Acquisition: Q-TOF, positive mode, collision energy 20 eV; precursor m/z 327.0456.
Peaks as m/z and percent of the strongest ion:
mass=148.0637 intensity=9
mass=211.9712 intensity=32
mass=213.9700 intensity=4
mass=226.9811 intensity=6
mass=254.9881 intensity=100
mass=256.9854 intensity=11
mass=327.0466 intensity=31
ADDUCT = [M+H]+
NEUTRAL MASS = 326.0378
FORMULA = C12H15BrN4O2
FRAGMENTS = 254.9881 C8H8BrN4O+
RDBE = 7
GROUPS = alcohol; methoxy; benzene ring; aryl bromide
SMILES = CCC(O)Cn1nnc(-c2cc(OC)ccc2Br)n1
NAME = 1-[5-(2-bromo-5-methoxyphenyl)-2H-1,2,3,4-tetrazol-2-yl]butan-2-ol
